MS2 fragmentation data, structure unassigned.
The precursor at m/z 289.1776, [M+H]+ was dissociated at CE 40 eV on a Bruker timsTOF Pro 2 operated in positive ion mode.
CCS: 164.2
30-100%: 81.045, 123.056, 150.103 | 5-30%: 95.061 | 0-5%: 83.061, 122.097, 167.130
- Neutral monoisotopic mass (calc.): 288.1699
- Precursor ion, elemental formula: C14H21N6O+
- Interpreted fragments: 167.130 C8H15N4+, 150.103 C8H12N3+, 123.056 C6H7N2O+, 95.061 C5H7N2+, 81.045 C4H5N2+
- Peak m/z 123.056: C6H7N2O+
- For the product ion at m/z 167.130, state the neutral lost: C6H6N2O
- Formula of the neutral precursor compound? C14H20N6O
- how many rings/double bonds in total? 8
- Moieties: amide; imidazole
- 2D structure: C1(NC(=O)CCc2c[nH]cn2)CCCn2nc(CC)nc21
